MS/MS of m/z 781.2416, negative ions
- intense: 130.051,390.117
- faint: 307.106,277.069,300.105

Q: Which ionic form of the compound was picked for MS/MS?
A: [2M-H]-
Q: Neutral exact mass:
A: 391.1243
Q: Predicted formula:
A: C17H20F3NO6
Q: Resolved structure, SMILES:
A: O=C(CCc1ccc(OCC(F)(F)F)c(OC)c1)N1CCOC(C(=O)O)C1
Q: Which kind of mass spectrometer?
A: Bruker timsTOF Pro 2
Q: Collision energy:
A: 60 eV
Q: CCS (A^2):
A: 261.4
